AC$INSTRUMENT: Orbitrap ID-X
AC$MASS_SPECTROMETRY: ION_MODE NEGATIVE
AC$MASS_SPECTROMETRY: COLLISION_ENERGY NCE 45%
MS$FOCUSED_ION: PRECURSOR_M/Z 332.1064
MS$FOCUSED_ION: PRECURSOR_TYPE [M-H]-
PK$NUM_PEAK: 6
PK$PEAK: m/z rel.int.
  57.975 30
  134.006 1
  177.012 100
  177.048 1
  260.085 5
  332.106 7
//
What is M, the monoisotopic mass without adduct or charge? 333.1147. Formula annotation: C16H19N3O3S. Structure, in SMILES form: CCOC(=O)N1CCC(n2c(=S)[nH]c3ccccc3c2=O)CC1.
